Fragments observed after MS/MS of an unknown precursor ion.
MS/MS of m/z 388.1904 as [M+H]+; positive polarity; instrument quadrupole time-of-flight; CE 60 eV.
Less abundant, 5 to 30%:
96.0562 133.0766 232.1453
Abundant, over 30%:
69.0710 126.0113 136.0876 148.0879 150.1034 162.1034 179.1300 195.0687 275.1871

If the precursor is [M+H]+, then M = 388.1904 - 1.0073 = 387.1831 Da.
77 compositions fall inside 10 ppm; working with C20H26ClN5O (+1.4 ppm; RDBE 10).
Explained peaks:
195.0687 C10H12ClN2+, loss of C10H15N3O
179.1300 C9H15N4+, loss of C11H12ClNO
162.1034 C9H12N3+, loss of C11H15ClN2O
150.1034 C8H12N3+, loss of C12H15ClN2O
136.0876 C7H10N3+, loss of C13H17ClN2O
126.0113 C6H5ClN+, loss of C14H22N4O
69.0710 C5H9+, loss of C15H18ClN5O
Candidate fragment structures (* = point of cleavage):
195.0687 *CCCN(C*)Cc1ncccc1Cl
179.1300 *CN1CCCC(c2n[nH]cc2N*)C1
162.1034 *CN1CCCC(c2n[nH]cc2*)C1
150.1034 *c1c[nH]nc1C1CCCN(*)C1
Final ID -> O=C(Nc1c[nH]nc1C1CCCN(Cc2ncccc2Cl)C1)C1CCCC1 | C20H26ClN5O
